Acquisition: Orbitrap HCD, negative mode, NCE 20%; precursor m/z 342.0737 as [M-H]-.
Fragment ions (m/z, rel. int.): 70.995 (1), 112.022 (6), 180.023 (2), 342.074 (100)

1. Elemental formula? C17H17N3OS2
2. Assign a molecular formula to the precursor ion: C17H16N3OS2-
3. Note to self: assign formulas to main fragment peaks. 112.022 C5H6NS-
4. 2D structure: c1(C(=O)Nc2nc(-c3ccc(C)cc3)c(C)s2)sc(C)nc1C
